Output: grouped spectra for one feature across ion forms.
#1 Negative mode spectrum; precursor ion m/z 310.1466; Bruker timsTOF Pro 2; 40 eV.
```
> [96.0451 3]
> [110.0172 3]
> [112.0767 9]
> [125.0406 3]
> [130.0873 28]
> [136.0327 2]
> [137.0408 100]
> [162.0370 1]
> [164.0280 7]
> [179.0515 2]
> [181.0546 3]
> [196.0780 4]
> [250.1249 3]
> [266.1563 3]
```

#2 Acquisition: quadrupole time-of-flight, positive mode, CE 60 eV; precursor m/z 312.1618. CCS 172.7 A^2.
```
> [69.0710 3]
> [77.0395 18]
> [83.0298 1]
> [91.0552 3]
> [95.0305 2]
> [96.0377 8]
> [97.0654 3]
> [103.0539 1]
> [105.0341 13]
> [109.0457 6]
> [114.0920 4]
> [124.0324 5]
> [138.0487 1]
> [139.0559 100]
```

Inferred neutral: 311.1539 from 310.1466 as [M-H]-; 311.1545 from 312.1618 as [M+H]+
{"formula": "C16H22FNO4", "fragments": "from the [M-H]- precursor, 196.0780 C10H11FNO2-; 164.0280 C9H5FO2-; 137.0408 C8H6FO-; 130.0873 C6H12NO2-; 112.0767 C6H10NO-", "smiles": "C(=O)(CCc1ccc(OC)c(F)c1)NC(C)(C)CCC(=O)O"}
